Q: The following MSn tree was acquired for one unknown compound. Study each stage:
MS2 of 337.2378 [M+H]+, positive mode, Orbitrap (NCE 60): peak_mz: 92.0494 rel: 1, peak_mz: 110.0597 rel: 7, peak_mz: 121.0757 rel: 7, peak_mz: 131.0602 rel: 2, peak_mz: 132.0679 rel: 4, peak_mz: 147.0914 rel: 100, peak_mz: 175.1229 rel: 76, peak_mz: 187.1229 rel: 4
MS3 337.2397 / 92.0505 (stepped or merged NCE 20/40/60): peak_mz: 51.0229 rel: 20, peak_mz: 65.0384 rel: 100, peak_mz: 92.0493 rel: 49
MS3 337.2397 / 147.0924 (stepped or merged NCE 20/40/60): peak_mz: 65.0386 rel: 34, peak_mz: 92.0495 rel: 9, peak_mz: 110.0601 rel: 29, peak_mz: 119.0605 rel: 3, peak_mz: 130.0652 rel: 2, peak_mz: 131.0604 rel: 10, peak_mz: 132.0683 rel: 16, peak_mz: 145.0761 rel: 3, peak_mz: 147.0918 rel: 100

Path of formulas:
C21H29N4+, minus C15H23N3 gives C6H6N+
C21H29N4+, minus C12H18N2 gives C9H11N2+
{"formula": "C21H28N4", "smiles": "c1ccc(N2CCN(Cc3cccnc3N3CCCCC3)CC2)cc1"}
